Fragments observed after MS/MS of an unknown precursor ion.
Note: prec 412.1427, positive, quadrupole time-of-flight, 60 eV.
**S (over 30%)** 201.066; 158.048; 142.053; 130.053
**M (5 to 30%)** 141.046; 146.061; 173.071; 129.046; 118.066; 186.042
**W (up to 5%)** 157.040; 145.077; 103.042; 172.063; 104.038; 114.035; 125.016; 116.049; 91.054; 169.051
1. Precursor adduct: [M+H]+
2. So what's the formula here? C22H22ClN3O3
3. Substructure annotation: amide; alcohol; methoxy; benzene ring; pyrrolidine; pyrazole; aryl chloride
4. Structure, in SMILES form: COc1ccc(-n2ccc(C(=O)N3CCC(O)(Cc4cccc(Cl)c4)C3)n2)cc1
